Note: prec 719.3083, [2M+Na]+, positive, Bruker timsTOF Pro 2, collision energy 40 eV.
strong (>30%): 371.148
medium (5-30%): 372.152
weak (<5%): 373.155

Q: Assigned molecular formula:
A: C20H20N4O2
Q: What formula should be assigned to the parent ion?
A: C40H40N8NaO4+
Q: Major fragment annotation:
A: 371.148 C20H20N4NaO2+
